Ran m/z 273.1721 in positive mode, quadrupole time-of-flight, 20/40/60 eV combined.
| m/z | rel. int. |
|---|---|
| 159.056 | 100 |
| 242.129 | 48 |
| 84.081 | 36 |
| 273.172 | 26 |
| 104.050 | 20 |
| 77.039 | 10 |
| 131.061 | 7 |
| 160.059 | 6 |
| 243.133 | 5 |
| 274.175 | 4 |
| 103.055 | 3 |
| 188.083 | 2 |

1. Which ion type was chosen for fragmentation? [M+H]+
2. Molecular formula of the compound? C15H20N4O
3. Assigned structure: CNC1CCCN(C(=O)c2n[nH]c3ccc(C)cc23)C1
